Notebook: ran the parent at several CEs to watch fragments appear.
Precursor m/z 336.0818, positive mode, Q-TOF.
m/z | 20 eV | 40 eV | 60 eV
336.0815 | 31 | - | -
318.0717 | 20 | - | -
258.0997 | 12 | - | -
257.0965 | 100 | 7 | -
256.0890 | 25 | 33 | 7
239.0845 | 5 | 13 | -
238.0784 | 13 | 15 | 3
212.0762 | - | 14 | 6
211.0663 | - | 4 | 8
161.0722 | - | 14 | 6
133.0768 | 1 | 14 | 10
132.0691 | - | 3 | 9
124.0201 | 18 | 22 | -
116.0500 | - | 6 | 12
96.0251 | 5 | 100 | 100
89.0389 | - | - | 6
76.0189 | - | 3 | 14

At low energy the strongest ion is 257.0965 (C14H12FN3O+), but at high energy 96.0251 (C5H3FN+) outgrows it.
Which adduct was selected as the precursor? [M+H]+. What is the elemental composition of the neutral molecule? C15H14FN3O3S. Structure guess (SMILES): CS(=O)(=O)N1CCc2c(NC(=O)c3ccc(F)cn3)cccc21.
